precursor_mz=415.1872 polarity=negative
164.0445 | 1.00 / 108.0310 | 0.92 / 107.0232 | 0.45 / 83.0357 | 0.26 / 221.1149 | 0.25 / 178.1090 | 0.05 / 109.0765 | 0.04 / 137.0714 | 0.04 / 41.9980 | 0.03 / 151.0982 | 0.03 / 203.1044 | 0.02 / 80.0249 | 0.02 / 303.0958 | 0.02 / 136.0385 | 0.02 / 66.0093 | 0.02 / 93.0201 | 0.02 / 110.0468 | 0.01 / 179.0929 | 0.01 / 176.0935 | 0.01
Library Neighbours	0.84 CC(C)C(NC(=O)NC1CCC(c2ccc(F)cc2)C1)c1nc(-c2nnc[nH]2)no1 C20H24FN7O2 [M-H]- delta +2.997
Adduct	[M-H]-
Candidate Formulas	C17H29ClN6O4 (+1.4 ppm), C16H29N6O5P (+1.9 ppm), C20H28ClF3N4 (-2.4 ppm), C15H34ClN4O5P (-2.5 ppm), C23H24N6O2 (-3.8 ppm); 58 CHNOPSFCl formulas within 5 ppm
Formula	C23H24N6O2
Smiles	CC(C)CC(NC(=O)Cc1ccc(-c2ccccc2)cc1)c1nc(-c2ncn[nH]2)no1
Instrument	Orbitrap ID-X
Collision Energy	60% (normalized)
